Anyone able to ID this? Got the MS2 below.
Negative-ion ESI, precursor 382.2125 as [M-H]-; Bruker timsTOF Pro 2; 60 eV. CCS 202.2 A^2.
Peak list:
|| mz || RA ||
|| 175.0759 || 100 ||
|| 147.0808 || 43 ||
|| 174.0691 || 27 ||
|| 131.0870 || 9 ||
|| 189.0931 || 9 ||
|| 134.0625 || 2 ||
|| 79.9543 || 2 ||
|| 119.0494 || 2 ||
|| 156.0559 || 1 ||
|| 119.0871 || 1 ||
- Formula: C22H29N3O3
- Identify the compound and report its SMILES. CCn1nc(NC(=O)C2(c3ccc(OC)c(OC)c3)CCCC2)cc1C1CC1
